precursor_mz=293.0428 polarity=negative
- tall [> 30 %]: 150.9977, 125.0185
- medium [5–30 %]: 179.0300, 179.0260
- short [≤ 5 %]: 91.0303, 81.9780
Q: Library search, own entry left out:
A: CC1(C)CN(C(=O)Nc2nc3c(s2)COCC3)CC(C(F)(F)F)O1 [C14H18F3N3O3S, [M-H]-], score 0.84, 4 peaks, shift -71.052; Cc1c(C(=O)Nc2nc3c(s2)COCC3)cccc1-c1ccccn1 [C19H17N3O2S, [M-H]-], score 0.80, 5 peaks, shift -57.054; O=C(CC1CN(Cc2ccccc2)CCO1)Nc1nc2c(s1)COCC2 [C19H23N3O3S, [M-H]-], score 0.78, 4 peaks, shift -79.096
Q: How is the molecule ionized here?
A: [M-H]-
Q: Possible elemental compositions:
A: C21H10S (-0.8 ppm), C13H14N2O2S2 (+1.4 ppm), C8H7ClN10O (+2.7 ppm), C8H9F3N6OS (-3.4 ppm), C7H16FO9P (-5.2 ppm); 68 CHNOPSFCl formulas within 10 ppm
Q: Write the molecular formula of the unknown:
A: C13H14N2O2S2
Q: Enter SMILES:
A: CCc1ccsc1C(=O)Nc1nc2c(s1)COCC2
Q: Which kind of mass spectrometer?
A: Bruker timsTOF Pro 2
Q: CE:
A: 60 eV
Q: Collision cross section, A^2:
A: 170.5
